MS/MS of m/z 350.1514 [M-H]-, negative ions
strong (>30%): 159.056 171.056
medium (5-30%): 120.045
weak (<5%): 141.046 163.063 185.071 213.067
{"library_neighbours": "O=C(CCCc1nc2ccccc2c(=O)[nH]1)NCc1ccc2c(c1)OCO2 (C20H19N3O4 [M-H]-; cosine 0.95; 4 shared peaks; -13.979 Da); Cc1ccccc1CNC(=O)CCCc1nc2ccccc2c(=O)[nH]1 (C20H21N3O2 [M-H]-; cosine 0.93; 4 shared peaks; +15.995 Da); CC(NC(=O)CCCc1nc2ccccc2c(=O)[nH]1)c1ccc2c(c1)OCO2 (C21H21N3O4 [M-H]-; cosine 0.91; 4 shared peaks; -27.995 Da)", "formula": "C20H21N3O3", "precursor_ion": "C20H20N3O3-", "fragments": "213.067 C12H9N2O2-; 171.056 C10H7N2O-; 159.056 C9H7N2O-; 120.045 C7H6NO-", "name": "N-[(4-methoxyphenyl)methyl]-4-(4-oxo-3,4-dihydroquinazolin-2-yl)butanamide", "smiles": "COc1ccc(CNC(=O)CCCc2nc3ccccc3c(=O)[nH]2)cc1", "instrument": "Bruker timsTOF Pro 2", "collision_energy": "40 eV", "ccs": "188.0"}
